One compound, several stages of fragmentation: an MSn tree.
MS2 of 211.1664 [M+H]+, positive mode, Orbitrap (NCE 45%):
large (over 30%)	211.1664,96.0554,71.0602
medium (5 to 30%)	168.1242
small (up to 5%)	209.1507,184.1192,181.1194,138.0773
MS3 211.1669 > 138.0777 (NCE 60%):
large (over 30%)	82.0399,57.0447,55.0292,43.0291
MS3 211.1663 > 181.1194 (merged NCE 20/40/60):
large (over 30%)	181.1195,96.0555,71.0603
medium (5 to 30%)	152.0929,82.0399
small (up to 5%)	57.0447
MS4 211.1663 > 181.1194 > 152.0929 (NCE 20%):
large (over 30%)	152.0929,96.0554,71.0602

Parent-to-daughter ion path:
C9H19N6+ -(C2H6)-> C7H13N6+ -(CH3N)-> C6H10N5+
{"formula": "C9H18N6", "smiles": "N(C)(C)c1nc(N(C)C)nc(N(C)C)n1", "name": "altretamine"}
